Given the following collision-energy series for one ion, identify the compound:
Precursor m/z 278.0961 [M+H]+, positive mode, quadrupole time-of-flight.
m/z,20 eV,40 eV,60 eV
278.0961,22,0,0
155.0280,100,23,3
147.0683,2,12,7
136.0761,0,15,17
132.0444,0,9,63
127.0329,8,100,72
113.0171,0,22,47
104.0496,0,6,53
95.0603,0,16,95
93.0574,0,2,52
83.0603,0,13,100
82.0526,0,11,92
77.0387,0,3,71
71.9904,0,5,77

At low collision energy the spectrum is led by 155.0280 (C6H7N2OS+); at high energy, 83.0603 (C4H7N2+) takes over.
1. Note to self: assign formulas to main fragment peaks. 155.0280 C6H7N2OS+, 147.0683 C9H9NO+, 136.0761 C8H10NO+, 132.0444 C8H6NO+, 127.0329 C5H7N2S+, 113.0171 C4H5N2S+, 104.0496 C7H6N+, 93.0574 C6H7N+
2. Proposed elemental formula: C13H15N3O2S
3. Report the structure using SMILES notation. COc1ccc(NC(=O)CSc2nccn2C)cc1
